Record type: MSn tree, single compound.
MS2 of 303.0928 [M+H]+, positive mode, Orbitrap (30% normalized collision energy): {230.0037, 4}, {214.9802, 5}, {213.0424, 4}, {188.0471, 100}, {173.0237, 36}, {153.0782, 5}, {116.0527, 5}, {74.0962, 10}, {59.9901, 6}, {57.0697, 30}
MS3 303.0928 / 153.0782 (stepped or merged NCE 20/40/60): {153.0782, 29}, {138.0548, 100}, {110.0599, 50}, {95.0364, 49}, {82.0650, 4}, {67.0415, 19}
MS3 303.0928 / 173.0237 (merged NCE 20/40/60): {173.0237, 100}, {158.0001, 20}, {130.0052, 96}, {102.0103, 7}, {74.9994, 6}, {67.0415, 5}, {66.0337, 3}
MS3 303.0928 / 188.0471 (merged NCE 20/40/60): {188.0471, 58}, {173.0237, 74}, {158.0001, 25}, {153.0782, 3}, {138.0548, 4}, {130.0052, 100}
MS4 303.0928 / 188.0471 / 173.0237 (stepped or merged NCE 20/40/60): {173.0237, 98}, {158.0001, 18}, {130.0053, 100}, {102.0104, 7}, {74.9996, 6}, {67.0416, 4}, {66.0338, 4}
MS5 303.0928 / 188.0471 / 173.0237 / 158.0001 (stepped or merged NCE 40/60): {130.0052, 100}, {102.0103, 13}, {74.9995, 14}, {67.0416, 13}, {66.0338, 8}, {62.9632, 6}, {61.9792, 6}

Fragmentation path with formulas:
C13H20ClN2O2S+, minus C6H12NS gives C7H8ClNO2+
C13H20ClN2O2S+, minus C5H9NS gives C8H11ClNO2+, minus CH3 gives C7H8ClNO2+, minus CH3 gives C6H5ClNO2+
1. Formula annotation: C13H19ClN2O2S
2. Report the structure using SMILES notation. COc1cc(NC(=S)NCC(C)C)c(OC)cc1Cl
